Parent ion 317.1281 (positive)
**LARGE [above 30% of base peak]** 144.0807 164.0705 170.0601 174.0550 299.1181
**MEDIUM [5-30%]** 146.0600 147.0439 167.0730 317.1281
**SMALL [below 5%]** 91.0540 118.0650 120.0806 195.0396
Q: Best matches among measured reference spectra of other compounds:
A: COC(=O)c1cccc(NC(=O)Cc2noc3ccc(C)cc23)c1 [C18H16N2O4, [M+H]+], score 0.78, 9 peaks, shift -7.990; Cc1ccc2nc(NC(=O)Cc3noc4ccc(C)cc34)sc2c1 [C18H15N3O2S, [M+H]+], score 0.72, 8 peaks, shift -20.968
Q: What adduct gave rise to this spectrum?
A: [M+H]+
Q: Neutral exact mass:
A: 316.1212
Q: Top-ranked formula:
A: C20H16N2O2
Q: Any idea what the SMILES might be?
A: O=C(Cc1noc2ccc(C)cc12)Nc1ccc2ccccc2c1
Q: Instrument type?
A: Orbitrap ID-X
Q: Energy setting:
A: 30% (normalized)
